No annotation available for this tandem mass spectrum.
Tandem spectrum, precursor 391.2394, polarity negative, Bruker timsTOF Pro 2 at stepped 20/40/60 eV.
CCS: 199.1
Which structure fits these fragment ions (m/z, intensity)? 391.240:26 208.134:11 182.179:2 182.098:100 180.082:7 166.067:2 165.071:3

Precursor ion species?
[M-H]-
Neutral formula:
C25H32N2O2
Structural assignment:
CC(C)(C)NC(=O)CC1(C(=O)Nc2ccccc2Cc2ccccc2)CCCC1
Which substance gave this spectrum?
N-(2-benzylphenyl)-1-[(tert-butylcarbamoyl)methyl]cyclopentane-1-carboxamide
